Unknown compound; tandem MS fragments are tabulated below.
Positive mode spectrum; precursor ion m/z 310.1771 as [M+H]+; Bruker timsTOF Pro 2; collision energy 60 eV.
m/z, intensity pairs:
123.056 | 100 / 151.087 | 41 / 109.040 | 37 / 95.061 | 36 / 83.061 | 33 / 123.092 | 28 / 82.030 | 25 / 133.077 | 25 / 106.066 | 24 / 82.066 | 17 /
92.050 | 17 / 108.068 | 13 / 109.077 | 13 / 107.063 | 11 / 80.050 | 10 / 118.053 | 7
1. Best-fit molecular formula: C15H23N3O4
2. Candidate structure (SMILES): O=C(c1cn(C)nc1C(C)C)N1CCCC1(COC)C(=O)O
3. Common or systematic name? 2-(methoxymethyl)-1-[1-methyl-3-(propan-2-yl)-1H-pyrazole-4-carbonyl]pyrrolidine-2-carboxylic acid
